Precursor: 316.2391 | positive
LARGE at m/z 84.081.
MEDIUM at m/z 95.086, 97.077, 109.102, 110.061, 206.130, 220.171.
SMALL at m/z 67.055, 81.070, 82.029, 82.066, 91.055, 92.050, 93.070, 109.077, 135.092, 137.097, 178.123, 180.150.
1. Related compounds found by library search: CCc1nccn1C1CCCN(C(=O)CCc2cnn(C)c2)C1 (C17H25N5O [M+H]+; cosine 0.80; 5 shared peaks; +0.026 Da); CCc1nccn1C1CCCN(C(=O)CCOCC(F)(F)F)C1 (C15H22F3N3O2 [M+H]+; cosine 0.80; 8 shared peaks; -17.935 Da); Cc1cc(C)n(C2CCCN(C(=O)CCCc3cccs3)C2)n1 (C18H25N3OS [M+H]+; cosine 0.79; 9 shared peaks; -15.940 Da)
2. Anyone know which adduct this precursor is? [M+H]+
3. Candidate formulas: C19H29N3O (+2.4 ppm), C14H29F4N3 (+6.5 ppm), C16H33N3OS (-8.3 ppm); 8 CHNOPSFCl formulas within 10 ppm
4. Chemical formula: C19H29N3O
5. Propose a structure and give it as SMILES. Cc1cc(C)n(C2CCCN(C(=O)CC(C3CC3)C3CC3)C2)n1
6. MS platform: Bruker timsTOF Pro 2
7. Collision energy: 40 eV
